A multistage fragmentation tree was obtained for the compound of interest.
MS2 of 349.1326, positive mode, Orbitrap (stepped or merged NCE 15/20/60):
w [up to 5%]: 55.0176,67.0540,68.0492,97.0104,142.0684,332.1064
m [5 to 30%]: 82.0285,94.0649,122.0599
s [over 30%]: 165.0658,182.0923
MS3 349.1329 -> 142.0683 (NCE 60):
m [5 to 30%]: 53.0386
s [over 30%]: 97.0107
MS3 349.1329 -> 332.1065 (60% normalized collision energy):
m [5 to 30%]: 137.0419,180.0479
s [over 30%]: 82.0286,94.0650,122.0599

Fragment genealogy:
C16H21N4O3S+ -(C9H9N3O3)-> C7H12NS+
C16H21N4O3S+ -(H3N)-> C16H18N3O3S+
Adduct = [M+H]+
Formula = C16H20N4O3S
Smiles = c1(CC(C)NC(=O)NCc2cn(C3CC3)c(=O)[nH]c2=O)ccsc1
